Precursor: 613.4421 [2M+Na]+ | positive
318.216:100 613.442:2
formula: C16H29N3O2
fragments: 318.216 C16H29N3NaO2+
rdbe: 4
instrument: Bruker timsTOF Pro 2
collision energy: 20 eV
ccs: 252.1
